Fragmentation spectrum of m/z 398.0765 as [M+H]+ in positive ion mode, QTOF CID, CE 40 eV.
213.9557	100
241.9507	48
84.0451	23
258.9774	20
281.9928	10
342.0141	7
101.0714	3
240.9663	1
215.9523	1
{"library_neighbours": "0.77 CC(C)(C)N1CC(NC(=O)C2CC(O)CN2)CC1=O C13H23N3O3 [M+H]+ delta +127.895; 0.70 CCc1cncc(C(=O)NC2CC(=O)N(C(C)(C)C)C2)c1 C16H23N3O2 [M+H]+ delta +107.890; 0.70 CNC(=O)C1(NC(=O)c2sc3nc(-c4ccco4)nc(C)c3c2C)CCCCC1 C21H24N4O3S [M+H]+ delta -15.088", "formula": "C17H20ClN3O2S2", "precursor_ion": "C17H21ClN3O2S2+", "fragments": "281.9928 C11H9ClN3S2+, 258.9774 C9H8ClN2OS2+, 241.9507 C9H5ClNOS2+, 213.9557 C8H5ClNS2+, 84.0451 C4H6NO+", "groups": "amide; lactam; thiophene; thiazole; aryl chloride", "smiles": "N1(C(C)(C)C)CC(NC(=O)Cc2csc(-c3ccc(Cl)s3)n2)CC1=O"}
